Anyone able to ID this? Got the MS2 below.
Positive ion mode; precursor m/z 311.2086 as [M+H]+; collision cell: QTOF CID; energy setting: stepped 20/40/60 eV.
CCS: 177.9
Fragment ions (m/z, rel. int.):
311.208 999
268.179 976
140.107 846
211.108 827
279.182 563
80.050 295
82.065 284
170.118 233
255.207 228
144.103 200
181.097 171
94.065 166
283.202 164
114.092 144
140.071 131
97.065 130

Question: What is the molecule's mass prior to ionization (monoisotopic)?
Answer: 310.2005
Question: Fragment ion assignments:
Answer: 279.182 C14H23N4O2+, 82.065 C5H8N+, 80.050 C5H6N+
Question: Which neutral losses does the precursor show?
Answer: CH4O (methanol) to 279.182
Question: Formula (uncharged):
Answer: C15H26N4O3
Question: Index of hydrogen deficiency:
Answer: 5
Question: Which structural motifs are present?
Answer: amide; methoxy; pyrrolidine
Question: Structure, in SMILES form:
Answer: COCC1CC(OC)CN1C(=O)c1cn(CCC(C)C)nn1
